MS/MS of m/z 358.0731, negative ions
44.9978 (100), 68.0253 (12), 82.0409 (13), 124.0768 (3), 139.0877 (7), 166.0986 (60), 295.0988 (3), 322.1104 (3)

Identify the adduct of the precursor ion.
[M+HCOO]-
Monoisotopic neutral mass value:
313.0749
Formulas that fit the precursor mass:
C9H13F6NO4 (+0.1 ppm), C14H17Cl2N3O (+0.1 ppm), C15H14F3NOS (+0.2 ppm), C11H13FN5O3P (+2.9 ppm), C14H13F2NO5 (-4.1 ppm); 30 CHNOPSFCl formulas within 5 ppm
Neutral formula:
C14H17Cl2N3O
Give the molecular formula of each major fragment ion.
166.0986 C8H12N3O-, 139.0877 C7H11N2O-, 82.0409 C3H4N3-, 68.0253 C2H2N3-
Annotated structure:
n1cnn(CC(O)(CCCC)c2ccc(Cl)cc2Cl)c1
What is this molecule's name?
Hexaconazole
Instrument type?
Orbitrap ID-X, MSn scans merged into one pseudo-MS2
Which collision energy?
NCE 15/20/40/60 merged
